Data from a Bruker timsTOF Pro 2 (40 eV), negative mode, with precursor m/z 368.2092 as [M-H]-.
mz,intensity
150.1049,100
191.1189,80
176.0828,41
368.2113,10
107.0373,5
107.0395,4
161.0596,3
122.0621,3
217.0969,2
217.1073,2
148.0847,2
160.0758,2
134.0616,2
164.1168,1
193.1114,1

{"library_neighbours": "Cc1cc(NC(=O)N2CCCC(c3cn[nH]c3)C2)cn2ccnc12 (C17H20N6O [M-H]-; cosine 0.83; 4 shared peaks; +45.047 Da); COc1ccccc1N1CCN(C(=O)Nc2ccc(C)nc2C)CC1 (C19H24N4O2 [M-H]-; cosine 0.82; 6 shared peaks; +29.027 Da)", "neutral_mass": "369.2165", "candidate_formulas": "C20H27N5O2 (0.0 ppm), C17H28FN5O3 (-3.1 ppm), C16H35NO6S (-5.5 ppm), C15H33ClFN5S (+9.6 ppm), C15H25F2N9 (-9.8 ppm); 33 CHNOPSFCl formulas within 10 ppm", "formula": "C20H27N5O2", "groups": "methoxy, aniline nitrogen, urea, benzene ring, piperazine, pyrimidine", "name": "N-(2-tert-butylpyrimidin-5-yl)-4-(2-methoxyphenyl)piperazine-1-carboxamide", "smiles": "COc1ccccc1N1CCN(C(=O)Nc2cnc(C(C)(C)C)nc2)CC1"}
